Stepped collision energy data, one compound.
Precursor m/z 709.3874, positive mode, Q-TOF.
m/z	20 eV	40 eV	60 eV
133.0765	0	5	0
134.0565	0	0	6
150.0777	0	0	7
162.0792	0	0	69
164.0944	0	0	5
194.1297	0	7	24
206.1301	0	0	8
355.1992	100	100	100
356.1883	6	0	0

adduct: [2M+H]+
fragments: 355.1992 C17H23N8O+; 194.1297 C10H16N3O+; 162.0792 C7H8N5+
formula: C17H22N8O
smiles: Cc1nnc2ccc(NCC3CCC(=O)N(C)C3c3cnn(C)c3)nn12
